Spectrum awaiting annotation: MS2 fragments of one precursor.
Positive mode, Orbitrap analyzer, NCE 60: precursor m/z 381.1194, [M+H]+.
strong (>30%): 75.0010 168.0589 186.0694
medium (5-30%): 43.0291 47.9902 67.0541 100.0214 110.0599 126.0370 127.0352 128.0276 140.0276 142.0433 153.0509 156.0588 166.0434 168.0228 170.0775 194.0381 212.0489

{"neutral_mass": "380.1119", "precursor_ion": "C17H19F2N4O2S+", "fragments": "186.0694 C7H12N3OS+, 168.0589 C7H10N3S+, 156.0588 C6H10N3S+", "formula": "C17H18F2N4O2S", "rdbe": "10", "groups": "urea, benzene ring, aryl fluoride", "smiles": "C(=O)(Nc1nnc(C2CCOCC2)s1)NC1CC1c1c(F)cccc1F"}
